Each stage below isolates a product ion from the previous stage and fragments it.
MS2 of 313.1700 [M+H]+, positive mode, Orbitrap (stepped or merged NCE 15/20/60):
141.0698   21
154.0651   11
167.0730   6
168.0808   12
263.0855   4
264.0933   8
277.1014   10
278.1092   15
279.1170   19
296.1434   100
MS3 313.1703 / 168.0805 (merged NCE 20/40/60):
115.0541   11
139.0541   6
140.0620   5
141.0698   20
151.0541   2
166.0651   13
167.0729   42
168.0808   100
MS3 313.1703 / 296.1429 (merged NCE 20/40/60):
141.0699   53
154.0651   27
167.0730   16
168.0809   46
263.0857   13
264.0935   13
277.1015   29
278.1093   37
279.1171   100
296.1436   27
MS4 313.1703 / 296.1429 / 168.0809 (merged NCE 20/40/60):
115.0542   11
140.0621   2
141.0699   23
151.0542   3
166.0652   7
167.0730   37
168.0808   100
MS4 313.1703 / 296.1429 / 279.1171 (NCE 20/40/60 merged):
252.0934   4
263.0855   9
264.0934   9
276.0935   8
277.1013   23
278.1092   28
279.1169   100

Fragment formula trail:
C22H21N2+, minus C10H11N gives C12H10N+
C22H21N2+, minus H3N gives C22H18N+, minus C10H8 gives C12H10N+
C22H21N2+, minus H3N gives C22H18N+, minus H3N gives C22H15+
{"formula": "C22H20N2", "smiles": "NC(c1cccc2ccccc12)C(N)c1cccc2ccccc12", "name": "(1R,2R)-1,2-Di(naphthalen-1-yl)ethane-1,2-diamine"}
